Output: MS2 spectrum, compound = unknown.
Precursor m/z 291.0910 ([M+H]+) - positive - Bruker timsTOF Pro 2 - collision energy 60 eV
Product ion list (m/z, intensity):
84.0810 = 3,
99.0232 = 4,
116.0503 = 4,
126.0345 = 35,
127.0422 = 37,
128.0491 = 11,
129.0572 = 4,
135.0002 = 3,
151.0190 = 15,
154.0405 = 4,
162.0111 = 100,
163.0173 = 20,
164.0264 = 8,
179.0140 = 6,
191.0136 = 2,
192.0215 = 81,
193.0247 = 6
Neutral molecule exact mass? 290.0822. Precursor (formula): C15H16ClN2O2+. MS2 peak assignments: 192.0215 C10H7ClNO+, 164.0264 C9H7ClN+, 162.0111 C9H5ClN+, 127.0422 C9H5N+, 126.0345 C9H4N+. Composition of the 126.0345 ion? C9H4N+. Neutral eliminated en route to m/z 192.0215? C5H9NO. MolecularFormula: C15H15ClN2O2. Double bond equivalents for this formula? 9. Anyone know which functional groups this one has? amide, benzene ring, pyridine, pyrrolidine, aryl chloride. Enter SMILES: O=C(COc1ccc(Cl)c2cccnc12)N1CCCC1.
